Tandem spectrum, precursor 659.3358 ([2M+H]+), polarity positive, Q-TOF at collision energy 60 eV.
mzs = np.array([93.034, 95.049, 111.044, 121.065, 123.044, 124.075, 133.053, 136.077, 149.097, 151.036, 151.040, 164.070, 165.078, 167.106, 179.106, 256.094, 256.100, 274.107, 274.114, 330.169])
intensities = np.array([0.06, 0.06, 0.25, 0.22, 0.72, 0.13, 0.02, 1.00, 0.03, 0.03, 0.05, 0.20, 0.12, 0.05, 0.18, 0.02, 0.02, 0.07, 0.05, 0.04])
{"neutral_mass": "329.1627", "formula": "C19H23NO4", "rdbe": "9", "groups": "amide; methoxy; benzene ring", "smiles": "COc1ccc(NC(=O)COc2cccc(OCC(C)C)c2)cc1", "name": "N-(4-methoxyphenyl)-2-[3-(2-methylpropoxy)phenoxy]acetamide"}
